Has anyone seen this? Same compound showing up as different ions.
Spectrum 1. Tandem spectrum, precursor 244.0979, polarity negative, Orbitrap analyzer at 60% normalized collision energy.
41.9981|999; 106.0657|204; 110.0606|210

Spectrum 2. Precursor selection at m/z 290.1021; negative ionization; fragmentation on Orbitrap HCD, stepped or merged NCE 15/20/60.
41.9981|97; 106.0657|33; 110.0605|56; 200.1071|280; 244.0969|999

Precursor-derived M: 245.1052 from 244.0979 as [M-H]-, 245.1039 from 290.1021 as [M+HCOO]-.
Q: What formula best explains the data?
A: C14H15NO3
Q: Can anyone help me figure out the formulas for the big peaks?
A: from the [M+HCOO]- precursor, 244.0969 C14H14NO3-; 200.1071 C13H14NO-; 110.0605 C6H8NO-; 106.0657 C7H8N-; 41.9981 CNO-
Q: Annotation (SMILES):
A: Cc1ccc(NC(=O)C2CC=CC2)cc1C(=O)O
